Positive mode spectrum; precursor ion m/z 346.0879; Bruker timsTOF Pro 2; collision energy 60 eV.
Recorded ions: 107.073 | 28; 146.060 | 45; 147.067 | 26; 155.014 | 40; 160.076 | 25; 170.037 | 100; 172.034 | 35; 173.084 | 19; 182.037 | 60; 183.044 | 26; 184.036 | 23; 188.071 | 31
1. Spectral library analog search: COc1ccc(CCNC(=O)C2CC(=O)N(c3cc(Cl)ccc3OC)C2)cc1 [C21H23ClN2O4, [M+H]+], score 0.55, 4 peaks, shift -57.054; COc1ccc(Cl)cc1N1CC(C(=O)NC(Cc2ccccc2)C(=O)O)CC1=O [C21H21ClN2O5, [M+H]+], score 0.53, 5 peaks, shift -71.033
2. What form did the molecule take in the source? [M+H]+
3. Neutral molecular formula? C15H20ClNO4S
4. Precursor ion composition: C15H21ClNO4S+
5. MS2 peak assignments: 182.037 C9H9ClNO+, 170.037 C8H9ClNO+, 146.060 C9H8NO+
6. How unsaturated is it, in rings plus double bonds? 6
7. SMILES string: COc1ccc(Cl)c2c1N(C(=O)CS(=O)(=O)C(C)C)CCC2
